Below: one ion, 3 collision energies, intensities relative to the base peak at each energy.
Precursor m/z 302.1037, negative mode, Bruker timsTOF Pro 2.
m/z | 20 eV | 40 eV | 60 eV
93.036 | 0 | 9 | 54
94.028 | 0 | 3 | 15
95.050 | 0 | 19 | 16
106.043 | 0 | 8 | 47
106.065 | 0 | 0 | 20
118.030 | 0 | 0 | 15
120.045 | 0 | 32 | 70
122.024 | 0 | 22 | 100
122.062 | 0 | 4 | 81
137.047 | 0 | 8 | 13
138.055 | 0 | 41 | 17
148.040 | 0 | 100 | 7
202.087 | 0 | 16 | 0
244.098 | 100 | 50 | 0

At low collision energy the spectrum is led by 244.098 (C14H14NO3-); at high energy, 122.024 (C6H4NO2-) takes over.
Ionized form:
[M-H]-
Assign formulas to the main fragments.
244.098 C14H14NO3-; 202.087 C12H12NO2-; 148.040 C8H6NO2-; 138.055 C7H8NO2-; 122.062 C7H8NO-; 122.024 C6H4NO2-; 120.045 C7H6NO-; 118.030 C7H4NO-
Formula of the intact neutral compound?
C16H17NO5
Any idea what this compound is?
2-(3-{[(2,5-dimethylfuran-3-yl)formamido]methyl}phenoxy)acetic acid
Translate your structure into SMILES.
Cc1cc(C(=O)NCc2cccc(OCC(=O)O)c2)c(C)o1
